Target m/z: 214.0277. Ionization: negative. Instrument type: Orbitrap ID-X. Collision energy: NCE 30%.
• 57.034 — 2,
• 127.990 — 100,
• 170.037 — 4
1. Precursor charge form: [M-H]-
2. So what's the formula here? C9H10ClNO3
3. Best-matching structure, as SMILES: OC(=O)c1cnc(OC(C)C)c(Cl)c1
4. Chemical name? 5-Chloro-6-isopropoxynicotinic acid
